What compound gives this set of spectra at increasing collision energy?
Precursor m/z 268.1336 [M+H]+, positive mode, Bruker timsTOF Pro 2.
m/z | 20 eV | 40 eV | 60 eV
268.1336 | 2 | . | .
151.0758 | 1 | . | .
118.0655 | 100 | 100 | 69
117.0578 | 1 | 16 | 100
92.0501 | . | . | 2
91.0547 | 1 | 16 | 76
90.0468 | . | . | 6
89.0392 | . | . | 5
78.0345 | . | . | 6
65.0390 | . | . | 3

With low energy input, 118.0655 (C8H8N+) is the prominent product ion; with high energy input, 117.0578 (C8H7N+) is.
Empirical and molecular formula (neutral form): C17H17NO2. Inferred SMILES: CCc1ccc(C(=O)OC2CCc3cccnc32)cc1.
